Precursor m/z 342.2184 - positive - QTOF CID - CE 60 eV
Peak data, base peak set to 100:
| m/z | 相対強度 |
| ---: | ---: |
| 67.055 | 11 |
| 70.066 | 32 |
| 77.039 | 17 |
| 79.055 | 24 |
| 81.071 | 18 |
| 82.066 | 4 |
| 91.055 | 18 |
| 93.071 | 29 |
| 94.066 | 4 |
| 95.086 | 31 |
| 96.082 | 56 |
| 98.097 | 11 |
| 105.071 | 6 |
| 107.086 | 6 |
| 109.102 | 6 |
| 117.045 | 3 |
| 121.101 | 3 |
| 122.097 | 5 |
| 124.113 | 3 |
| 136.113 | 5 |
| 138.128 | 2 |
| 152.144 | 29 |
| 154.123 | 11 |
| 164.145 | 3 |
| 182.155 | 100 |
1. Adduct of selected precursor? [M+H]+
2. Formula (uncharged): C20H27N3O2
3. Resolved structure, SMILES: N#Cc1ccccc1NC(=O)CCN1CCC(C2CCOCC2)CC1
